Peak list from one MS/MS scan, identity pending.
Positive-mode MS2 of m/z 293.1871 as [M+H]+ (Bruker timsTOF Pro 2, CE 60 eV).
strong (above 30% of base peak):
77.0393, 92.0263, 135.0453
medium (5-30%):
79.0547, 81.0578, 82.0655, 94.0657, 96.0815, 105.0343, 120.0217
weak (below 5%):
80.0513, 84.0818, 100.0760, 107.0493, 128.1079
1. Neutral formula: C16H24N2O3
2. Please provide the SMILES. COc1ccccc1C(=O)N(C)CC1CC(OC)CN1C
3. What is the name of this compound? 2-methoxy-N-{[(2S,4S)-4-methoxy-1-methylpyrrolidin-2-yl]methyl}-N-methylbenzamide
